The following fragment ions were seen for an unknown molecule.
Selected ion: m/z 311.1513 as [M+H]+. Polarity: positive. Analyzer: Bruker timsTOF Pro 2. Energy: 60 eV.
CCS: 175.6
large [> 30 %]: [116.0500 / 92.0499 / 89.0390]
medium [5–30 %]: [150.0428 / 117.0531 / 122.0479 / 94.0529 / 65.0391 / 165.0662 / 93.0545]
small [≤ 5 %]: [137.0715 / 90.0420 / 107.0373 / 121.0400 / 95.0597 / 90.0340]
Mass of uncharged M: 310.1430. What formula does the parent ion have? C17H19N4O2+. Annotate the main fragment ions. 116.0500 C8H6N+; 92.0499 C6H6N+; 89.0390 C7H5+. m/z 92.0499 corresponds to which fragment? C6H6N+. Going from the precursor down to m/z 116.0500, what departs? C9H13N3O2. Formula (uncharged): C17H18N4O2. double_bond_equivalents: 11. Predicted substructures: methoxy; nitrile; urea; benzene ring; pyridine. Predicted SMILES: COc1ccc(C)nc1NC(=O)N(C)Cc1ccc(C#N)cc1. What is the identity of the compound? 1-[(4-cyanophenyl)methyl]-3-(3-methoxy-6-methylpyridin-2-yl)-1-methylurea.
